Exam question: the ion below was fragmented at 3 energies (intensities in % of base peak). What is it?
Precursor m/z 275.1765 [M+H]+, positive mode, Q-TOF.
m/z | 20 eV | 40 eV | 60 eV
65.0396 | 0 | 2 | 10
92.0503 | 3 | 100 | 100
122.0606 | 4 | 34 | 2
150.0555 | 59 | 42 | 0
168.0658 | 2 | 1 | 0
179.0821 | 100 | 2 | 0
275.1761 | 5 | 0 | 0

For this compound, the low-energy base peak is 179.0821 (C9H11N2O2+) and the high-energy base peak is 92.0503 (C6H6N+).
{"formula": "C16H22N2O2", "smiles": "c1(C)cnc(C(=O)N2CC(C)(C)C2C2CC2)c(OC)c1"}
